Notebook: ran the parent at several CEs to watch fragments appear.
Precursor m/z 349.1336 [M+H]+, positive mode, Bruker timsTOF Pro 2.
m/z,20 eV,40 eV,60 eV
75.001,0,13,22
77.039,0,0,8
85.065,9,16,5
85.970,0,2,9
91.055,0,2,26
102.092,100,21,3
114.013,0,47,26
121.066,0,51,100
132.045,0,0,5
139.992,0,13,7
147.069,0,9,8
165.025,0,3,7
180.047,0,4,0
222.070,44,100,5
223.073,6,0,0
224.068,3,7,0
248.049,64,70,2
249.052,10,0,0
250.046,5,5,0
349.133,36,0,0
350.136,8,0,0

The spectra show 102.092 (C5H12NO+) as the strongest signal at low energy, with 121.066 (C8H9O+) taking its place at high energy.
{"fragments": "248.049 C11H10N3O2S+; 222.070 C10H12N3OS+; 139.992 C4H2N3OS+; 121.066 C8H9O+; 114.013 C3H4N3S+; 102.092 C5H12NO+; 91.055 C7H7+; 85.065 C5H9O+", "formula": "C16H20N4O3S", "smiles": "COc1cccc(Cc2nnc(NC(=O)NCC3CCCO3)s2)c1", "name": "3-{5-[(3-methoxyphenyl)methyl]-1,3,4-thiadiazol-2-yl}-1-[(oxolan-2-yl)methyl]urea"}
